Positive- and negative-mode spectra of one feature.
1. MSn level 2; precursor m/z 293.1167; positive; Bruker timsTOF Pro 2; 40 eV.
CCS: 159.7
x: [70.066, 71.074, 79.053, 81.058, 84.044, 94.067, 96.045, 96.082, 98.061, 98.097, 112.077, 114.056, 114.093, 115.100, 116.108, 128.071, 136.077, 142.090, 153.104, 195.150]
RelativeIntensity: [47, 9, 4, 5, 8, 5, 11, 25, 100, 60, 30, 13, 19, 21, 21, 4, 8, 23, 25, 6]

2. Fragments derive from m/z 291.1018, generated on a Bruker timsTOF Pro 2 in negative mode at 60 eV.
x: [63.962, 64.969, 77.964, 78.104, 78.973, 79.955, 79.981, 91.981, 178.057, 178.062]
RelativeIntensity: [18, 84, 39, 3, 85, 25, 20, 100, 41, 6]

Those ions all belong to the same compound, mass 292.1094 from 293.1167 as [M+H]+; 292.1091 from 291.1018 as [M-H]-.
Question: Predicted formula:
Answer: C11H20N2O5S
Question: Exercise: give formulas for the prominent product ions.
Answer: from the [M+H]+ precursor, 112.077 C6H10NO+; 98.097 C6H12N+; 98.061 C5H8NO+; 96.082 C6H10N+; 70.066 C4H8N+
Question: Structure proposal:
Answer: CC1CN(S(=O)(=O)N2CCC(C(=O)O)C2)CC(C)O1
